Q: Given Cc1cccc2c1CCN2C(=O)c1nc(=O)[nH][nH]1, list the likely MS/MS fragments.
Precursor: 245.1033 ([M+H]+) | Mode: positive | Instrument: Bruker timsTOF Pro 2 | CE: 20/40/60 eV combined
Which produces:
77.039,32 [C6H5+]  79.055,14  107.050,100  112.015,20 [C3H2N3O2+]  117.058,10 [C8H7N+]  118.066,6 [C8H8N+]  132.082,23 [C9H10N+]  133.089,17 [C9H11N+]  134.097,15 [C9H12N+]  160.076,6 [C10H10NO+]  187.051,8  245.104,42 [C12H13N4O2+]
Ion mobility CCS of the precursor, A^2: 151.0
